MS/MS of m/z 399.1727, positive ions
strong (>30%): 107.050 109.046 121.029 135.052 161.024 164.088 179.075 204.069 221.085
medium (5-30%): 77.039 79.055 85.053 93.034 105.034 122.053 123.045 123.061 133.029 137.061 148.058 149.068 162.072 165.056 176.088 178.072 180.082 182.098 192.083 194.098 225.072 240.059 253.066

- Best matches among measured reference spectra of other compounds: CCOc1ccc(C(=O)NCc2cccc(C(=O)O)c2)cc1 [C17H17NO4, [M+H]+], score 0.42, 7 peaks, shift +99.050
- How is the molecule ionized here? [M+H]+
- Deduce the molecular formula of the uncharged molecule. C22H23FN2O4
- Structure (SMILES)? O=C(NC1CC1)c1cccc(OCC(=O)N2CCOC(c3ccc(F)cc3)C2)c1
- Instrument: Bruker timsTOF Pro 2
- CE: 40 eV
- Collision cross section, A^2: 197.9
